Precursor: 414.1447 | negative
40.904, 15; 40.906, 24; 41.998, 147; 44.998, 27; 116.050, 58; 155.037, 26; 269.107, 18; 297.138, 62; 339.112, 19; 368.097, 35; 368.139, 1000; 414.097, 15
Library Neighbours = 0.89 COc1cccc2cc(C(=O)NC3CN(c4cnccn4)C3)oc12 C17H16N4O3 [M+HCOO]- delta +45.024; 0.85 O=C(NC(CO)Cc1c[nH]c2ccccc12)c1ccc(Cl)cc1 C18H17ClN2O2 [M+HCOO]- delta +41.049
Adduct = [M+HCOO]-
Candidate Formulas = C18H19F4N3O (+0.2 ppm), C15H26ClF2N3OS (+3.2 ppm), C23H19N3O2 (-3.3 ppm), C17H24ClF4NO (-4.8 ppm); 37 CHNOPSFCl formulas within 5 ppm
Formula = C23H19N3O2
Fragments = 368.139 C23H18N3O2-; 297.138 C21H17N2-; 41.998 CNO-
Diagnostic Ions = 41.998 = cyanate
Class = Organoheterocyclic compounds > Indoles and derivatives > Indoles
Groups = imide, benzene ring, indole
Name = Tivantinib
Smiles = O=C1NC(=O)C(c2cn3c4c(cccc24)CCC3)C1c1c[nH]c2ccccc12
Instrument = Orbitrap ID-X
Collision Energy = NCE 15/20/60 merged
